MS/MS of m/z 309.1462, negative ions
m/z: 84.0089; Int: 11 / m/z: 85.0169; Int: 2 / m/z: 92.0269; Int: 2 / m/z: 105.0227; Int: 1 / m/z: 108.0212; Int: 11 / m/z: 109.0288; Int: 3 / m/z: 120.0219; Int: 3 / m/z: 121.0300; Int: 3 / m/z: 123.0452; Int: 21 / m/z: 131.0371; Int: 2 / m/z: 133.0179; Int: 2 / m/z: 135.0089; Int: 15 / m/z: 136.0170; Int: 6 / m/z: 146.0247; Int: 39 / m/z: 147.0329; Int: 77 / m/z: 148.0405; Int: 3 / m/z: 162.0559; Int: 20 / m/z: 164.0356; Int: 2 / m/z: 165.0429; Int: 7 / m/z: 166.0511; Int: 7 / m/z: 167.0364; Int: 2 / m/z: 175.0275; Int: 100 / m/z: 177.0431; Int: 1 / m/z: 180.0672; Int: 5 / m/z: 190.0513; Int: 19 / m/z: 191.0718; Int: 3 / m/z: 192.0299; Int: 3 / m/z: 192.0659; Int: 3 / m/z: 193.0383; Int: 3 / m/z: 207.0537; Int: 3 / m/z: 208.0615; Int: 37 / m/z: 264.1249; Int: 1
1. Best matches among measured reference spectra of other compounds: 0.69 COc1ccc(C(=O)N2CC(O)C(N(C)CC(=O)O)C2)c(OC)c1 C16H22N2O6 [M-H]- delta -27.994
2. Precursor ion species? [M-H]-
3. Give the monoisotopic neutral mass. 310.1529
4. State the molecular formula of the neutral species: C15H22N2O5
5. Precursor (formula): C15H21N2O5-
6. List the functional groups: amide, alcohol, methoxy, benzene ring
7. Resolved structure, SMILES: OC(CNC(=O)c1ccc(OC)cc1OCC(C)C)C(N)=O
8. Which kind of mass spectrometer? Bruker timsTOF Pro 2
9. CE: 40 eV
10. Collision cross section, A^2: 177.8
